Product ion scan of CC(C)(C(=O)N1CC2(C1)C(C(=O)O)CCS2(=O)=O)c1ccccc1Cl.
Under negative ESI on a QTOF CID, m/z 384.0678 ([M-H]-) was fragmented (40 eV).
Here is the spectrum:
intense, >30%: 63.9634 [O2S-], 64.9711 [HO2S-], 121.0525, 153.0480 [C9H10Cl-], 160.0771 [C10H10NO-] | moderate, 5-30%: 122.0604, 151.0094, 156.9959
